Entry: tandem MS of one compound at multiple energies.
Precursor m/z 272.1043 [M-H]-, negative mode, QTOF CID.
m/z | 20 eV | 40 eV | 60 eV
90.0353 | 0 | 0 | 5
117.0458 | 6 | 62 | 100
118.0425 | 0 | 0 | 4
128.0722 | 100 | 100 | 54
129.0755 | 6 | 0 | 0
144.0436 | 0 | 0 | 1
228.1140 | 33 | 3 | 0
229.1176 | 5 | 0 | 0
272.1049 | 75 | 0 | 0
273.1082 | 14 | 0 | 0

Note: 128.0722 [C6H10NO2-] is the top peak at low CE, replaced by 117.0458 [C7H5N2-] once the energy is high.
Molecular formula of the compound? C14H15N3O3. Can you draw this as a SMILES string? O=C(O)C1CCCN(C(=O)c2c[nH]c3ncccc23)C1.
